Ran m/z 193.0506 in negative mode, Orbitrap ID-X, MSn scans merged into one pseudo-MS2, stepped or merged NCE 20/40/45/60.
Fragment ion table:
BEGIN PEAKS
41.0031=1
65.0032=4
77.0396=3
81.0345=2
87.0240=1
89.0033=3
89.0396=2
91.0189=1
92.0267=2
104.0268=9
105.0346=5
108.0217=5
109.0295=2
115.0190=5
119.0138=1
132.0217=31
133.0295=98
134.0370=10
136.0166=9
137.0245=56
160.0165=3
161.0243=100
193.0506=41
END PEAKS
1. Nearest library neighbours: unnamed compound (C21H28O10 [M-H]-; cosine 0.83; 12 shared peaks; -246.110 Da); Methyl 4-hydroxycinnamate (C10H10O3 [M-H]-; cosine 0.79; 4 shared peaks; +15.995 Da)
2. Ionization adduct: [M-H]-
3. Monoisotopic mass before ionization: 194.0579
4. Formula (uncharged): C10H10O4
5. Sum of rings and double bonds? 6
6. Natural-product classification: Shikimates and Phenylpropanoids; Phenylpropanoids (C6-C3)
7. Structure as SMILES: c1(C=CC(=O)OC)ccc(O)c(O)c1
8. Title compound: Methyl caffeate
9. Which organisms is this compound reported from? Actaea racemosa, Phellodendron chinense, among others
